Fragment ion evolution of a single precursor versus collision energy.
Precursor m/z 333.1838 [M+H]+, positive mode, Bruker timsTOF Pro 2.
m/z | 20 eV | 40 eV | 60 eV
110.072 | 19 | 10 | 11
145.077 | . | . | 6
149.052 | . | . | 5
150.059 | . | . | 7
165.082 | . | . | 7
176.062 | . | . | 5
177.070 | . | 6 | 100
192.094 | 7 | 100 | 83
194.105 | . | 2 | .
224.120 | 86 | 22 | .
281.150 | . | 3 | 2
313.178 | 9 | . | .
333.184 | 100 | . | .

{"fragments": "224.120 C11H15FN3O+; 192.094 C10H11FN3+", "formula": "C16H21FN6O", "smiles": "CCc1ncnc(N2CC(OC)CC2c2nnc3n2CCC3)c1F"}
